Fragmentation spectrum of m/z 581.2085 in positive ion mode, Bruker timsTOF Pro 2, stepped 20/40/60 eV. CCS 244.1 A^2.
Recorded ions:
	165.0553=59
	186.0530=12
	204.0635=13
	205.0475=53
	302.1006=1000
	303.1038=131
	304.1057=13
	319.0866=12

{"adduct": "[2M+Na]+", "formula": "C14H17NO5", "precursor_ion": "C28H34N2NaO10+", "groups": "carboxylic acid, amide, methoxy, benzene ring", "smiles": "COc1ccc(C(=O)NC2(C(=O)O)CCC2)c(OC)c1", "name": "1-(2,4-dimethoxybenzamido)cyclobutane-1-carboxylic acid"}
